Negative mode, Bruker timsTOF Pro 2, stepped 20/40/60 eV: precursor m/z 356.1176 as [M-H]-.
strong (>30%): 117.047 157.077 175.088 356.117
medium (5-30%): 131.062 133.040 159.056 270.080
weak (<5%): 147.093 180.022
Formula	C19H20ClN3O2
Smiles	Cc1ccc(Cl)cc1NCC(=O)N1c2ccccc2NC(=O)C1(C)C
Name	4-{2-[(5-chloro-2-methylphenyl)amino]acetyl}-3,3-dimethyl-1,2,3,4-tetrahydroquinoxalin-2-one
